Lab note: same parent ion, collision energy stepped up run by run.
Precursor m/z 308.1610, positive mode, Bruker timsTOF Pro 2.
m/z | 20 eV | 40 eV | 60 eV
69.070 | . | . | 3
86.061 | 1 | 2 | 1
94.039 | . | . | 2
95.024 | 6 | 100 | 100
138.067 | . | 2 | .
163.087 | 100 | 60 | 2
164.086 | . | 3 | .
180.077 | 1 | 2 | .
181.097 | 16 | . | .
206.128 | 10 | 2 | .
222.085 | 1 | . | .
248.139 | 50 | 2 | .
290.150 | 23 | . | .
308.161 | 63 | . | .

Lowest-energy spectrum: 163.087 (C9H11N2O+) on top. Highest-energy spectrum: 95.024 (C4H3N2O+) on top.
ADDUCT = [M+H]+
FORMULA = C15H21N3O4
SMILES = O=C(O)CC1COCCN1C(=O)c1ccn(C2CCCC2)n1
NAME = 2-[4-(1-cyclopentyl-1H-pyrazole-3-carbonyl)morpholin-3-yl]acetic acid
